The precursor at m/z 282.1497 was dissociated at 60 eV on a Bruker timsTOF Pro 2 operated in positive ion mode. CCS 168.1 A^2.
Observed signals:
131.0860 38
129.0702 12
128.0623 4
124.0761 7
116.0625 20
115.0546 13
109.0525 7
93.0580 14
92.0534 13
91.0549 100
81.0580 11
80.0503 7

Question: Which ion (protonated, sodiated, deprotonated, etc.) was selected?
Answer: [M+H]+
Question: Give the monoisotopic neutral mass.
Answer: 281.1416
Question: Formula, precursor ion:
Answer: C18H20NO2+
Question: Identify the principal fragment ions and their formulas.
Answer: 131.0860 C10H11+, 116.0625 C9H8+, 115.0546 C9H7+, 93.0580 C6H7N+, 91.0549 C7H7+
Question: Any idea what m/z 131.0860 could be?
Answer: C10H11+
Question: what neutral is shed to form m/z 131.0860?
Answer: C8H9NO2
Question: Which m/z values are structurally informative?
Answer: 91.0549 = benzyl/tropylium
Question: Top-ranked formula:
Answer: C18H19NO2
Question: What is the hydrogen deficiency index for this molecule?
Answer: 10
Question: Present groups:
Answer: amide, methoxy, benzene ring
Question: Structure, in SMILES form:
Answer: COc1cccc(NC(=O)C2CCCc3ccccc32)c1
